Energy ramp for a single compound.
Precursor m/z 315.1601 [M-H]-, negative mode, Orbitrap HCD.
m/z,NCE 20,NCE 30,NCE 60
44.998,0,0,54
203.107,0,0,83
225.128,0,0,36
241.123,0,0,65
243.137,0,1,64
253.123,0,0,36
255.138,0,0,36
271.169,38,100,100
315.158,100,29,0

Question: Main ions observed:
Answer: 271.169 C18H23O2-, 255.138 C17H19O2-, 253.123 C17H17O2-, 243.137 C16H19O2-, 241.123 C16H17O2-, 225.128 C16H17O-, 203.107 C13H15O2-, 44.998 CHO2-
Question: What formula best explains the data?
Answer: C19H24O4
Question: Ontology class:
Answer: Organic acids and derivatives > Carboxylic acids and derivatives > Dicarboxylic acids and derivatives
Question: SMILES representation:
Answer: C=CC1(C)C=C2C(=O)OC(=O)C3=C(CCCC3(C)C)C2(O)CC1
